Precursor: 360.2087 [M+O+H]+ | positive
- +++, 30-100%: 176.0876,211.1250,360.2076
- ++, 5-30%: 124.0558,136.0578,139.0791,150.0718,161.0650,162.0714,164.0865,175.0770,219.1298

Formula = C20H26FN3O
Fragments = 219.1298 C13H16FN2+; 176.0876 C11H11FN+; 164.0865 C10H11FN+; 162.0714 C10H9FN+; 139.0791 C8H10FN+
Smiles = CC(NCc1cccc(O)c1)c1cc(F)ccc1N1CCN(C)CC1
Instrument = Bruker timsTOF Pro 2
Collision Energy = 20/40/60 eV combined
Ccs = 183.8
